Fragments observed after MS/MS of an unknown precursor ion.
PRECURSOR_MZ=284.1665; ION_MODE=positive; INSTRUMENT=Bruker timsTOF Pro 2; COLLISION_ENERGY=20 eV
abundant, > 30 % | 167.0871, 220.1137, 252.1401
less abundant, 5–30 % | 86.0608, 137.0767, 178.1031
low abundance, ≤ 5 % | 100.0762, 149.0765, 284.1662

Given [M+H]+, one obtains M = 284.1665 - 1.0073 = 283.1592 Da.
Entry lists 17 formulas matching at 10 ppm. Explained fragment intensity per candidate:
C15H22FNO3 +3.0 ppm, 69%
C9H23FN5O2P +6.7 ppm, 53%
C8H19F2N7O2 +8.5 ppm, 53%
C10H25N3O4S +9.3 ppm, 31%
best_formula=C15H22FNO3 ppm_error=+3.0 rdbe=5
Fragment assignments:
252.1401 C14H19FNO2+, loss of methanol (CH4O)
220.1137 C13H15FNO+, loss of C2H8O2
167.0871 C10H12FO+, loss of C5H11NO2
137.0767 C9H10F+, loss of C6H13NO3
86.0608 C4H8NO+, loss of C11H15FO2
Pieces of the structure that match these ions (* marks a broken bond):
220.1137 *C(*)CN1CCOC(c2ccc(F)c(C)c2)C1
137.0767 *CC(*)c1ccc(F)c(C)c1
86.0608 *C1CN(*)CCO1
Note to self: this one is COC(CN1CCOC(c2ccc(F)c(C)c2)C1)OC, C15H22FNO3.
